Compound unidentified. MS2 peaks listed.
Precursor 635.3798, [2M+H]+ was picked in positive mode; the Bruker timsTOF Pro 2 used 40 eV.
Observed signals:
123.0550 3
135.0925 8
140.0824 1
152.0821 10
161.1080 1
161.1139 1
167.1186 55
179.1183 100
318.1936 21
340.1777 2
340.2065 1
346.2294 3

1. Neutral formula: C16H23N5O2
2. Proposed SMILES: Cc1[nH]nc(C(=O)NCC2CCCOC2c2cnn(C)c2)c1C
